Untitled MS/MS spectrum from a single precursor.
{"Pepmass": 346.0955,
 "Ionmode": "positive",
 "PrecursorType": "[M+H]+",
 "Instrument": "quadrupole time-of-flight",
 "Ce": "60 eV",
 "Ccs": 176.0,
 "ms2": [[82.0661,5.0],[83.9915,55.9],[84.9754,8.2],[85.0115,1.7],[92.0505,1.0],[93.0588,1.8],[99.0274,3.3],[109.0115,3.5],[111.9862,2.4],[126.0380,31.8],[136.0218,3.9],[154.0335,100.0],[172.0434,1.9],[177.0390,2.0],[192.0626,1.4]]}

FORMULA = C13H14F3N5OS
SMILES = c1(C(=O)N2CCn3c(nnc3C(F)(F)F)C2)csc(C(C)C)n1
